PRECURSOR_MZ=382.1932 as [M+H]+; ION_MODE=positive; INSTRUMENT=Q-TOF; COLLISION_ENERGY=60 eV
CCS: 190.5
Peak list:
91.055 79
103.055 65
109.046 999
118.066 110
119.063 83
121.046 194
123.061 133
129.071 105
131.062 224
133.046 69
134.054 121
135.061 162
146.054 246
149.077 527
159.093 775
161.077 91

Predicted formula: C22H24FN3O2. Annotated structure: CCn1c(CNC(=O)C2(c3cccc(F)c3)CCOCC2)nc2ccccc21.
